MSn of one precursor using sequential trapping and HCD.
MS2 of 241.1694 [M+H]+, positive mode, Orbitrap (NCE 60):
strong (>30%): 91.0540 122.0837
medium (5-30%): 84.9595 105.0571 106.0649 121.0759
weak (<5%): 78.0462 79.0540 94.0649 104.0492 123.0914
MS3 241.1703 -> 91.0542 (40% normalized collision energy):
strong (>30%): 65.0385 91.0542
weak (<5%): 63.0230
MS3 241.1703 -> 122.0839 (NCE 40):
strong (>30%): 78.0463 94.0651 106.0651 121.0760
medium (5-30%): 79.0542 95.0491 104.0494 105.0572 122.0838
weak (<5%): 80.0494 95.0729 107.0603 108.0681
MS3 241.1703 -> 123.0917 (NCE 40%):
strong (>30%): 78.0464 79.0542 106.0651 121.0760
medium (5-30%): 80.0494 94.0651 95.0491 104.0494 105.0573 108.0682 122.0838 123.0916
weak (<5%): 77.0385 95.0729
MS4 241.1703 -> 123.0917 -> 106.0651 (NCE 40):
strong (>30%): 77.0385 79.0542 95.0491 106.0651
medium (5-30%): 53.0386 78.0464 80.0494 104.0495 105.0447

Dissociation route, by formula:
C16H21N2+ -(C9H14N2)-> C7H7+
C16H21N2+ -(C9H11)-> C7H10N2+
C16H21N2+ -(C9H10)-> C7H11N2+ -(H3N)-> C7H8N+
Q: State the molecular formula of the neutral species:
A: C16H20N2
Q: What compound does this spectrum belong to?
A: JSH-23
Q: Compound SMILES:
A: c1cccc(CCCNc2ccc(C)cc2N)c1
